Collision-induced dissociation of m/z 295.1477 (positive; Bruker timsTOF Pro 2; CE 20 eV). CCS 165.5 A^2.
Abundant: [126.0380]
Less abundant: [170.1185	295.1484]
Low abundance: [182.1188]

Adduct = [M+H]+
Neutral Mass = 294.1402
Candidate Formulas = C15H22N2O2S (+0.8 ppm), C14H24ClFO3 (+2.1 ppm), C13H24FO4P (+2.7 ppm), C10H23ClN6S (+3.7 ppm); 26 CHNOPSFCl formulas within 10 ppm
Formula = C15H22N2O2S
Precursor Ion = C15H23N2O2S+
Fragments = 182.1188 C10H16NO2+, 170.1185 C9H16NO2+, 126.0380 C6H8NS+
Smiles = Cc1nc(C)c(CN2C(C(=O)O)CC3CCCCC32)s1
